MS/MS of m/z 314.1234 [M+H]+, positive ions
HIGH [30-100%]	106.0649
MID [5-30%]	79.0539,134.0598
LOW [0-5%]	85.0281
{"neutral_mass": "313.1162", "candidate_formulas": "C14H19NO7 (-0.1 ppm), C9H16N9O2P (-1.1 ppm), C8H20FN7OS2 (+2.1 ppm), C15H23NO2S2 (-2.9 ppm), C15H20FNO3S (+4.3 ppm); 21 CHNOPSFCl formulas within 5 ppm", "formula": "C14H19NO7", "fragments": "134.0598 C8H8NO+; 106.0649 C7H8N+; 79.0539 C6H7+", "class": "Lipids and lipid-like molecules > Fatty Acyls > Fatty acyl glycosides", "smiles": "NC(=O)C(OC1OC(CO)C(O)C(O)C1O)c1ccccc1", "instrument": "Orbitrap ID-X", "collision_energy": "NCE 60"}
